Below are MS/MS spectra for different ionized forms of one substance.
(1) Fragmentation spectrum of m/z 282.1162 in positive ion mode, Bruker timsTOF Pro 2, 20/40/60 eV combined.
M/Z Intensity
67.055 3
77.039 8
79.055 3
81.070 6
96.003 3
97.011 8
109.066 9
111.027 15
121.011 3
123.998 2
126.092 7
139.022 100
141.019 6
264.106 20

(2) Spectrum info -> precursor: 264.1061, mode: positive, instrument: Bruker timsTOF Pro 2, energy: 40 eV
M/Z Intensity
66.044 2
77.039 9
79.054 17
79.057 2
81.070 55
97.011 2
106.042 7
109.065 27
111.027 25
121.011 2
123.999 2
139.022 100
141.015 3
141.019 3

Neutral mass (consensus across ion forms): 281.1089 from 282.1162 as [M+H]+; 281.1094 from 264.1061 as [M+H-H2O]+
formula: C14H19NO3S
fragments: from the [M+H-H2O]+ precursor, 139.022 C7H7OS+; 111.027 C6H7S+; 109.065 C7H9O+; 81.070 C6H9+; 79.054 C6H7+
smiles: CCc1ccsc1C(=O)NC1CCCCC1C(=O)O
